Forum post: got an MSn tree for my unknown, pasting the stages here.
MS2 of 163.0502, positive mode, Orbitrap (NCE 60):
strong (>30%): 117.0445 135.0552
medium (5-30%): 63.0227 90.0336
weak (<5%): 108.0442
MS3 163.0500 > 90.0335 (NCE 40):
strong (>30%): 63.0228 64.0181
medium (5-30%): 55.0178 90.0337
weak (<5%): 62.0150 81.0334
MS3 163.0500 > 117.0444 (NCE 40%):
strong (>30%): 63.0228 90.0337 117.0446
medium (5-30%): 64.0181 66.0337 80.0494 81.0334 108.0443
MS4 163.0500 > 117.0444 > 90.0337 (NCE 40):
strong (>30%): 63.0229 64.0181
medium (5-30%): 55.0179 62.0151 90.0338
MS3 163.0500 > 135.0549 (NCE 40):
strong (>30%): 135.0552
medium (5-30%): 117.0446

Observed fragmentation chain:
C8H7N2O2+ -(CH2O2)-> C7H5N2+ -(CHN)-> C6H4N+
C8H7N2O2+ -(CO)-> C7H7N2O+
{"adduct": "[M+H]+", "formula": "C8H6N2O2", "smiles": "O=C(O)c1ccc2[nH]ccc2n1"}
